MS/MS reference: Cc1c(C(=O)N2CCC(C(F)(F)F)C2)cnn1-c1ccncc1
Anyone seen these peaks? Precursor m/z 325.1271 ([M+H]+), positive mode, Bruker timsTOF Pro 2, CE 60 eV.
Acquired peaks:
[picco 79.0421: 39 | picco 103.0552: 6 | picco 104.0499: 7 | picco 105.0455: 8 | picco 117.0451: 7 | picco 118.0518: 7 | picco 119.0607: 15 | picco 120.0448: 9 | picco 121.0403: 45 [C6H5N2O+] | picco 130.0658: 9 [C6H9FNO+] | picco 131.0610: 50 | picco 145.0398: 100 [C8H5N2O+] | picco 157.0642: 8 | picco 158.0724: 14 | picco 159.0554: 5 [C9H7N2O+] | picco 186.0670: 12 [C10H8N3O+]]
Ion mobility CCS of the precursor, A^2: 178.2
